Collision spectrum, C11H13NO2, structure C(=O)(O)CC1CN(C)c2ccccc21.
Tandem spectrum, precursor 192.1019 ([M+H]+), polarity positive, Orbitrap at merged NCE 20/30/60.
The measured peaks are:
(132.0806 m/z, 100)
(192.1019 m/z, 36)
(117.0569 m/z, 35)
(91.0538 m/z, 21)
(174.0914 m/z, 9)
(118.0647 m/z, 9)
(130.0647 m/z, 2)
(131.0726 m/z, 2)
